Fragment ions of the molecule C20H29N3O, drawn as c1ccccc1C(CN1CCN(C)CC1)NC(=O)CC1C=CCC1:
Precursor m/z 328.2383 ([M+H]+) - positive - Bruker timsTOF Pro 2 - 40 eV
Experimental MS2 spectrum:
{120.0809(1000),228.1388(254),160.1125(120),203.1549(116),105.0701(112),103.0545(61),162.0917(41),101.1076(41)}
CCS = 182.2
